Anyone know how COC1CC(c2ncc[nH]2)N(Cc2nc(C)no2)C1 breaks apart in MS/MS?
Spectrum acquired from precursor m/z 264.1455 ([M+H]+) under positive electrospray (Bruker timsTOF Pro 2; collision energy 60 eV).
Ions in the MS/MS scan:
+++, > 30 %: 80.050 [C5H6N+] | ++, 5–30 %: 68.050 [C4H6N+] 69.045 [C3H5N2+] 78.034 [C5H4N+] 84.044 [C4H6NO+] 107.061 [C6H7N2+] 119.060 [C7H7N2+] | +, ≤ 5 %: 95.061 [C5H7N2+]
CCS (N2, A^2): 155.6
